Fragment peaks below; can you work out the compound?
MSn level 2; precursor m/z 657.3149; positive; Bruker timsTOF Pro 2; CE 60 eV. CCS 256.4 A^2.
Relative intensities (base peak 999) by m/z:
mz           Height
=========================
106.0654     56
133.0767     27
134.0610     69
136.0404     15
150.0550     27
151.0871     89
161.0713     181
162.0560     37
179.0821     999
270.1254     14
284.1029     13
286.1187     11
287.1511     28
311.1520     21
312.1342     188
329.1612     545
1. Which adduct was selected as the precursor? [2M+H]+
2. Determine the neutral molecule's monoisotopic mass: 328.1535
3. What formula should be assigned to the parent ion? C34H41N8O6+
4. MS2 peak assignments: 329.1612 C17H21N4O3+, 312.1342 C17H18N3O3+, 179.0821 C9H11N2O2+
5. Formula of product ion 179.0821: C9H11N2O2+
6. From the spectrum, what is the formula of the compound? C17H20N4O3
7. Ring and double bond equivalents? 10
8. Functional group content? amide, secondary amine, benzene ring, piperidine
9. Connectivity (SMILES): CC(=O)Nc1cccc(NC(=O)c2ncoc2C2CCNCC2)c1
